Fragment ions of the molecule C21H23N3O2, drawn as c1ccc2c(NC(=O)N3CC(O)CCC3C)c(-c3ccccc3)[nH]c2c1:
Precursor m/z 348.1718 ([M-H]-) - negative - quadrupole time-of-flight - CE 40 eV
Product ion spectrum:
(233.0720, 1000) (205.0773, 434) (102.0358, 84) (207.0926, 74) (348.1730, 36) (204.0701, 22)
CCS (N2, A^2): 179.4
